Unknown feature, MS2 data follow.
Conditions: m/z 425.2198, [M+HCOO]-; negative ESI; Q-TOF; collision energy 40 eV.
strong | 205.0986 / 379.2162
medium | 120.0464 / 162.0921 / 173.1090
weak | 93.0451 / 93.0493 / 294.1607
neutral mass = 380.2212
precursor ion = C23H29N4O4-
fragments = 379.2162 C22H27N4O2-; 205.0986 C11H13N2O2-; 173.1090 C11H13N2-; 162.0921 C10H12NO-; 120.0464 C7H6NO-
neutral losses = CH2O2 (formic acid from the adduct) to 379.2162
formula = C22H28N4O2
rdbe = 11
groups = amide; aniline nitrogen; benzene ring; pyridine; piperidine
smiles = C1CN(c2ccncc2)CCC1CNC(=O)c1cccc(C(=O)NCCC)c1
